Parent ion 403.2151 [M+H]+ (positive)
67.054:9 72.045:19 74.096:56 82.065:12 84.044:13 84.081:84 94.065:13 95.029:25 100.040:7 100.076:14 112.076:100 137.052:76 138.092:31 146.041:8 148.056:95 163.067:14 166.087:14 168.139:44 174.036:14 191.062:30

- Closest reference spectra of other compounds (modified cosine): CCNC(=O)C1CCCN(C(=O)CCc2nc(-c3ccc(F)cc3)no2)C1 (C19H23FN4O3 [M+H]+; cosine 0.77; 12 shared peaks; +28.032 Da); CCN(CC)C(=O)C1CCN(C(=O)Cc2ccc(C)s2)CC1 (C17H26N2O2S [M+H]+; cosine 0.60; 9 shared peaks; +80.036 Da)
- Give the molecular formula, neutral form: C21H27FN4O3
- Which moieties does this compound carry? amide, benzene ring, piperidine, aryl fluoride
- Enter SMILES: CCN(CC)C(=O)C1CCN(C(=O)CCc2nc(-c3ccc(F)cc3)no2)CC1
- Assigned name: N,N-diethyl-1-{3-[3-(4-fluorophenyl)-1,2,4-oxadiazol-5-yl]propanoyl}piperidine-4-carboxamide
- Instrument: Bruker timsTOF Pro 2
- Collision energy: 60 eV
- CCS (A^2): 196.5
